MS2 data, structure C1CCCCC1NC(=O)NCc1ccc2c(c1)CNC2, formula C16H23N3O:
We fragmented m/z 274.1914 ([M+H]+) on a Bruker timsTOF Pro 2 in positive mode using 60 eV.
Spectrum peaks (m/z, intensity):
peak_mz  Intensity
77.039  306
79.055  293
91.055  114
103.055  265
105.071  999
117.058  656
130.065  120
132.081  263
